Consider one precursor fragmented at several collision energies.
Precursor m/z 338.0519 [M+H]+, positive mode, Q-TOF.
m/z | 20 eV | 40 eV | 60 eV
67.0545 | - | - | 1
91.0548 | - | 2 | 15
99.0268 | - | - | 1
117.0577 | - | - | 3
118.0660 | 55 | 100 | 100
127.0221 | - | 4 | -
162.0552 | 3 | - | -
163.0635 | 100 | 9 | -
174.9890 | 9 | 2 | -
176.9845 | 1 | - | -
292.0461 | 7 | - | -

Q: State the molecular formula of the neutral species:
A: C15H15NO4S2
Q: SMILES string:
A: Cc1cc(S(=O)(=O)N2c3ccccc3CC2C(=O)O)sc1C
Q: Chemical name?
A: 1-[(4,5-dimethylthiophen-2-yl)sulfonyl]-2,3-dihydro-1H-indole-2-carboxylic acid
